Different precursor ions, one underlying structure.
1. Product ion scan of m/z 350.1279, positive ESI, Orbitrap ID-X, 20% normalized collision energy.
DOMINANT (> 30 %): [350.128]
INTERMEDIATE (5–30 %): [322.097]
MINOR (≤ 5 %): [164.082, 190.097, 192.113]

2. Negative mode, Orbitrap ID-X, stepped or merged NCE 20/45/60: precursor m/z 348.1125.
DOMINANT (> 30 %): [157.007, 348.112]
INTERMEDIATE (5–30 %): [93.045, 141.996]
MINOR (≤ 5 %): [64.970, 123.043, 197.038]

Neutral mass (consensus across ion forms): 349.1206 from 350.1279 as [M+H]+; 349.1198 from 348.1125 as [M-H]-
{"formula": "C15H19N5O3S", "fragments": "from the [M+H]+ precursor, 322.097 C13H16N5O3S+", "smiles": "CCOc1nccnc1N1CCC(NS(=O)(=O)c2cccnc2)C1", "name": "N-[1-(3-ETHOXYPYRAZIN-2-YL)PYRROLIDIN-3-YL]PYRIDINE-3-SULFONAMIDE"}
